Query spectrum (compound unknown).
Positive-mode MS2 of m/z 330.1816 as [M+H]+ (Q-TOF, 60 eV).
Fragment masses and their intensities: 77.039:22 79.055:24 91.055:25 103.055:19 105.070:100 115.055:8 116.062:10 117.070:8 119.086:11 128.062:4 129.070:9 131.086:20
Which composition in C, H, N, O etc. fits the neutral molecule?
C18H23N3O3
Identify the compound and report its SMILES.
Cc1ccc(C2C(C)CCCN2C(=O)Cn2nc(C)oc2=O)cc1
Identified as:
5-methyl-3-{2-[3-methyl-2-(4-methylphenyl)piperidin-1-yl]-2-oxoethyl}-2,3-dihydro-1,3,4-oxadiazol-2-one
